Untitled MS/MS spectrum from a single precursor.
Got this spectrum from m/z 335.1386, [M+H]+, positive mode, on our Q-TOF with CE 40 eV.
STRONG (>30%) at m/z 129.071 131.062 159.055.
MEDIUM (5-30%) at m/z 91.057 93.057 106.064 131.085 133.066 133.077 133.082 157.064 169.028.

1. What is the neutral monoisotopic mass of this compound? 334.1317
2. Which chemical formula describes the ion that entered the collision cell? C20H19N2O3+
3. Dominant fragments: 159.055 C9H7N2O+; 131.062 C8H7N2+; 129.071 C10H9+
4. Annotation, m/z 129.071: C10H9+
5. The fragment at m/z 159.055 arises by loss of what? C11H12O2
6. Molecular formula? C20H18N2O3
7. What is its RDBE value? 13
8. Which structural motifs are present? carboxylic acid, amide, nitrile, benzene ring
9. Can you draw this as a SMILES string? N#CCc1ccc(NC(=O)CC2(C(=O)O)Cc3ccccc3C2)cc1
